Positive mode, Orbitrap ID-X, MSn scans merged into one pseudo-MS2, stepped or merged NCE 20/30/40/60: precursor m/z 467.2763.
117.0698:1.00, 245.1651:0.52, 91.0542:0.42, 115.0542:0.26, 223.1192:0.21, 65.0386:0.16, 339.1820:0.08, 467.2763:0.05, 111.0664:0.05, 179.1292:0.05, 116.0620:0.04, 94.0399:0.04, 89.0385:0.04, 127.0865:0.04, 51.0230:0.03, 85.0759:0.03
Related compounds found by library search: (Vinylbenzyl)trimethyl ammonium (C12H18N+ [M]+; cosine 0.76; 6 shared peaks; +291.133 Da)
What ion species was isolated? [M+H]+
Determine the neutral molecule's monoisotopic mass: 466.2692
Which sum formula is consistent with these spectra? C25H34N6O3
Fragment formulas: 245.1651 C15H21N2O+; 223.1192 C10H15N4O2+; 117.0698 C9H9+; 115.0542 C9H7+; 91.0542 C7H7+
Any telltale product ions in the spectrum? 91.0542 = benzyl/tropylium
Functional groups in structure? amide, tertiary amine, carbamate, benzene ring, piperazine, pyrimidine
Name: Mutant IDH1 inhibitor
Translate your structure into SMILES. C1OC(=O)N(c2ccnc(NC(C)c3ccc(CN4CCN(C(C)=O)CC4)cc3)n2)C1C(C)C
